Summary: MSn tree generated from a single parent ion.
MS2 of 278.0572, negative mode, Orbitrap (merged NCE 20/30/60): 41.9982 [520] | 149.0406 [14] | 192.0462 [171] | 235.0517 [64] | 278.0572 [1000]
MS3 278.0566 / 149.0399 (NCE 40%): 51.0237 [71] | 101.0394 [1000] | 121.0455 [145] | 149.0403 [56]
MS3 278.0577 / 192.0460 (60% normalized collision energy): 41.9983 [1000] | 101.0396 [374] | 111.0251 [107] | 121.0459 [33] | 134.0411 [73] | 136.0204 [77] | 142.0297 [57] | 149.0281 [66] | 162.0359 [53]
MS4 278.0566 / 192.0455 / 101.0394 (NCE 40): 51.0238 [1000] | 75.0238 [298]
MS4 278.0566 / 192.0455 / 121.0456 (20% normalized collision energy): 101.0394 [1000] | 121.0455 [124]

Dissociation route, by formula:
C12H9FN3O4-, minus C2H2N2O2 gives C10H7FNO2-, minus C2H2FNO2 gives C8H5-
C12H9FN3O4-, minus C2H2N2O2 gives C10H7FNO2-, minus C2HNO2 gives C8H6F-
Q: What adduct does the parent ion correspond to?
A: [M-H]-
Q: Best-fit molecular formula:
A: C12H10FN3O4
Q: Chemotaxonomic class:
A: Organoheterocyclic compounds > Azolidines > Imidazolidines
Q: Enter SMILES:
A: O=C1NC(=O)NC12CC(C(N)=O)Oc1ccc(F)cc12
Q: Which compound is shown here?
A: Fidarestat
